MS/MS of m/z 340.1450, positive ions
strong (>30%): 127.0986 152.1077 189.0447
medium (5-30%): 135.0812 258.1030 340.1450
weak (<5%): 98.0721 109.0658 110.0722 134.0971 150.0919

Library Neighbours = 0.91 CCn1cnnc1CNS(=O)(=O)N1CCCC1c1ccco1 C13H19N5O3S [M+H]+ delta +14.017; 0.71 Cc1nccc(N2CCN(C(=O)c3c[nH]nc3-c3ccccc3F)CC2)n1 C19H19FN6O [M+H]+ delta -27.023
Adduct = [M+H]+
Formula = C14H21N5O3S
Fragments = 258.1030 C9H16N5O2S+, 152.1077 C9H14NO+, 135.0812 C9H11O+, 127.0986 C5H11N4+, 110.0722 C5H8N3+
Groups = sulfonamide; pyrrolidine; furan
Smiles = CCn1cnnc1CNS(=O)(=O)N1CCCC1c1ccc(C)o1
Instrument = Bruker timsTOF Pro 2
Collision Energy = 20 eV
Ccs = 173.3
